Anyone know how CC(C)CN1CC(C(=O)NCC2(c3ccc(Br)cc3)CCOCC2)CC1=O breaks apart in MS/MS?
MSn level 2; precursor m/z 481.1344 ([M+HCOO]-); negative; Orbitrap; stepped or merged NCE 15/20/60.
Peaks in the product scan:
44.9977 (11) 78.9186 (100) [Br-] 435.1290 (41) [C21H28BrN2O3-]
